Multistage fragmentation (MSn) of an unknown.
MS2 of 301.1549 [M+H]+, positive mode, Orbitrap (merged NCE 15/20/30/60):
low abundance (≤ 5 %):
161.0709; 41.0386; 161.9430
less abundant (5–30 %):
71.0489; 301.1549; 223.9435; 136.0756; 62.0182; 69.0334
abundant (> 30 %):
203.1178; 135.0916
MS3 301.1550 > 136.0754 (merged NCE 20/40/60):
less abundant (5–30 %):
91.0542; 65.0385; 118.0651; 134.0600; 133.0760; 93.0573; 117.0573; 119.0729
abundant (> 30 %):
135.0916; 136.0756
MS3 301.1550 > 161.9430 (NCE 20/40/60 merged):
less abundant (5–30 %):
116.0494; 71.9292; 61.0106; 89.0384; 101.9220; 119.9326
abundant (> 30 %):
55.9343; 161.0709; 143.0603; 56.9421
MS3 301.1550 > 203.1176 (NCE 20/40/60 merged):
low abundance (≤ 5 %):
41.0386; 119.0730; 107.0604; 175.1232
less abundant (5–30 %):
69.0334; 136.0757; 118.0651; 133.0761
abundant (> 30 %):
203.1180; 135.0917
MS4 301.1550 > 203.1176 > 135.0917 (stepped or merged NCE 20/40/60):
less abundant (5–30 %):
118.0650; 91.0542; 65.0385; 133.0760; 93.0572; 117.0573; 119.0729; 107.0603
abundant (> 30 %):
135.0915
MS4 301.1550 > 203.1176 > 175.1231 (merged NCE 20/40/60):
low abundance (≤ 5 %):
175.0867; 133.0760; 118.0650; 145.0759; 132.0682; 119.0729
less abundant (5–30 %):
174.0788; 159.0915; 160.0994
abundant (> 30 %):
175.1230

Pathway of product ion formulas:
C17H21N2O3+ -(C5H6O2)-> C12H15N2O+ -(C4H4O)-> C8H11N2+
C17H21N2O3+ -(C5H6O2)-> C12H15N2O+ -(CO)-> C11H15N2+
formula	C17H20N2O3
smiles	O=C(Nc1ccc2c(c1)N(C(=O)C1CCCO1)CC2)C1CC1
